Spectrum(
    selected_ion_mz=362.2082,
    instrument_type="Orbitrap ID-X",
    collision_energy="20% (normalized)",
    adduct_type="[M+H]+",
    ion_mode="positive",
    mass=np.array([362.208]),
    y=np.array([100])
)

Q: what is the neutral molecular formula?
C20H23N7
